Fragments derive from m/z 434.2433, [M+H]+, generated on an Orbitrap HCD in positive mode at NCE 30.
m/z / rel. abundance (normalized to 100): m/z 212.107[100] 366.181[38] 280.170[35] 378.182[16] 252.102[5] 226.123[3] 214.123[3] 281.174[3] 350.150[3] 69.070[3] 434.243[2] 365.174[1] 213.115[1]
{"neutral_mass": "433.2365", "formula": "C26H31N3O3", "rdbe": "13", "groups": "lactam; benzene ring; indole; piperazine; pyrrolidine", "smiles": "c1c2c(cc3[nH]c(C(C)(C)C=C)c(CC4NC(=O)C5CCCN5C4=O)c13)OC(C)(C)C=C2", "name": "Asperversiamide F"}
